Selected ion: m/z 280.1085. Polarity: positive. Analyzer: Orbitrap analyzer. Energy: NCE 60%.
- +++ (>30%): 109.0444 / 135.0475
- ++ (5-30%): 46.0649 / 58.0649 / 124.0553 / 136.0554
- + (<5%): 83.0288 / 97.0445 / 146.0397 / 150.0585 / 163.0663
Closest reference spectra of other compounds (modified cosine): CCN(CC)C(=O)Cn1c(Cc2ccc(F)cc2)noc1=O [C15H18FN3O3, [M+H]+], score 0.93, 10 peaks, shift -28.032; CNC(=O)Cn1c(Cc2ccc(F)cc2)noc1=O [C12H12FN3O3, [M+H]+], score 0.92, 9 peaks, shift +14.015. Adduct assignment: [M+H]+. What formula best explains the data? C13H14FN3O3. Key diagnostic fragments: 109.0444 = fluorobenzyl. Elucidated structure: CN(C)C(=O)Cn1c(Cc2ccc(F)cc2)noc1=O.
